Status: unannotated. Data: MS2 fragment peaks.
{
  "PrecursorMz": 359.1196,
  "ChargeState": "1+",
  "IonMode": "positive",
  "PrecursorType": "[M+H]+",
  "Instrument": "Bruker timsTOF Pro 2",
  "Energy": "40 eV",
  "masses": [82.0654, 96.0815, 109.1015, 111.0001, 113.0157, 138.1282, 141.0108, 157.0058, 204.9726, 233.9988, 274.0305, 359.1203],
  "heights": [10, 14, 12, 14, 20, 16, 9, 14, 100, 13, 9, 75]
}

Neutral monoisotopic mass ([M+H]+): 359.1196 - 1.0073 = 358.1123 Da
formula_candidates=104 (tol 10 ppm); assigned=C16H23ClN2O3S; error=+1.5 ppm; rdbe=6
Working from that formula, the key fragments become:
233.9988 C8H9ClNO3S+, loss of C8H15N
204.9726 C7H6ClO3S+, loss of C9H18N2
138.1282 C9H16N+, loss of C7H8ClNO3S
113.0157 C6H6Cl+, loss of C10H18N2O3S
111.0001 C6H4Cl+, loss of C10H20N2O3S
109.1015 C8H13+, loss of C8H11ClN2O3S
96.0815 C6H10N+, loss of C10H14ClNO3S
Pieces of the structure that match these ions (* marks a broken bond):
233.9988 *CN(*)S(=O)(=O)c1cc(Cl)ccc1OC
204.9726 *S(=O)(=O)c1cc(Cl)ccc1OC
138.1282 *CCCCC(*)C1CCNC1
113.0157 *c1ccc(Cl)cc1*
Our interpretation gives 1-(5-chloro-2-methoxybenzenesulfonyl)-2-(pyrrolidin-3-yl)piperidine (C16H23ClN2O3S): COc1ccc(Cl)cc1S(=O)(=O)N1CCCCC1C1CCNC1
